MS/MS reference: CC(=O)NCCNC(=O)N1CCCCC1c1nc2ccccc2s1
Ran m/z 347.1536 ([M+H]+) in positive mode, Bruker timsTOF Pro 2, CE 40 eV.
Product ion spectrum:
strong (>30%): 84.081 [C5H10N+] 136.022 [C7H6NS+]
medium (5-30%): 87.055 [C3H7N2O+] 202.069 [C12H12NS+] 245.075 [C13H13N2OS+]
weak (<5%): 138.018 176.018
CCS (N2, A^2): 175.7
